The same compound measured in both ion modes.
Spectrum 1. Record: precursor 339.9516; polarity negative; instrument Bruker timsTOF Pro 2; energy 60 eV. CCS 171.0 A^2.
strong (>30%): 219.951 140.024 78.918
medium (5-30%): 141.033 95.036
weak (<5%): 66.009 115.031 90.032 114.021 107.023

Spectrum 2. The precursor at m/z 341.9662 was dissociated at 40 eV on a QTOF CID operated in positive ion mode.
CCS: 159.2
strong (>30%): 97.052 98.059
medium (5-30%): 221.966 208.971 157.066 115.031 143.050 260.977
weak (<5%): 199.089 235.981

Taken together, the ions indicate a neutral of 340.9589 from 339.9516 as [M-H]-; 340.9589 from 341.9662 as [M+H]+.
Formula: C10H8BrN5O2S
Fragments: from the [M-H]- precursor, 95.036 C3H3N4-, 78.918 Br-, 66.009 C2N3-
Smiles: Cn1ncnc1NS(=O)(=O)c1cccc(Br)c1C#N
